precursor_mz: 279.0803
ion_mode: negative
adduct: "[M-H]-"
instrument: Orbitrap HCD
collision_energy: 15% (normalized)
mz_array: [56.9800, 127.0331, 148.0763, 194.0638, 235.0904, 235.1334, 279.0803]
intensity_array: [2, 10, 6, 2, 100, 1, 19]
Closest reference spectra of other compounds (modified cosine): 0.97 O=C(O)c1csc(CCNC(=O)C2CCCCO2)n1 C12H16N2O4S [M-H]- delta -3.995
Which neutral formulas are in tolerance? C10H14F2N2O5 (+1.8 ppm), C13H16N2O3S (-2.1 ppm), C13H19ClF2S (+4.2 ppm); 17 CHNOPSFCl formulas within 5 ppm
Formula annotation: C13H16N2O3S
What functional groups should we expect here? carboxylic acid, amide, thiazole
Canonical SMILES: O=C(O)c1csc(CCNC(=O)C2CC=CCC2)n1
